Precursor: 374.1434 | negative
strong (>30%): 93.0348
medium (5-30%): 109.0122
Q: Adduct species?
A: [M-H]-
Q: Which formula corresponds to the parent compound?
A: C20H25NO4S
Q: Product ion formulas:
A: 109.0122 C6H5S-; 93.0348 C6H5O-
Q: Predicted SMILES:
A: Cc1sc(C(=O)O)cc1CN1CC(COc2ccccc2)OC(C)(C)C1
Q: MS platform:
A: Bruker timsTOF Pro 2
Q: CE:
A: 40 eV
Q: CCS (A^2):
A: 197.5
